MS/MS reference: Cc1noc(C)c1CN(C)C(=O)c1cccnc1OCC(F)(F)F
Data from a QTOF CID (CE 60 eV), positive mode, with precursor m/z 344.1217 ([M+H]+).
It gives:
+++ (>30%) | 96.025,204.027 [C8H5F3NO2+],176.032 [C7H5F3NO+]
++ (5-30%) | 68.050 [C4H6N+],162.053 [C7H7F3N+],124.020,190.048,76.018 [C5H2N+]
